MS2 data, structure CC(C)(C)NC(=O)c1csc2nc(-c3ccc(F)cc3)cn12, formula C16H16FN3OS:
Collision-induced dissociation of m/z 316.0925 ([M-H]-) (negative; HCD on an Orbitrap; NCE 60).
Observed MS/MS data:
strong (>30%): 57.9751 185.0510 216.0152 [C11H5FN2S-] 217.0231 [C11H6FN2S-]
medium (5-30%): 70.9829 81.9750 83.0244 95.9906 158.0402 159.0354 189.0043 190.0121
weak (<5%): 50.0031 121.9938 [C5H2N2S-] 170.0060 183.0353
